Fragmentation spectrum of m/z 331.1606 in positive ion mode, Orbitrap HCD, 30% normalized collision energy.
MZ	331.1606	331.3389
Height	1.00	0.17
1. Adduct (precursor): [M+Na]+
2. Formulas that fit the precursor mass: C14H23F3N2O2 (+0.7 ppm), C19H26ClF (+2.2 ppm), C9H21FN8O3 (-2.2 ppm), C10H25N6O3P (-3.9 ppm); 11 CHNOPSFCl formulas within 5 ppm
3. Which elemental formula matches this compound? C14H23F3N2O2
4. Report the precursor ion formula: C14H23F3N2NaO2+
5. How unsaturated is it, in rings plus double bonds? 3
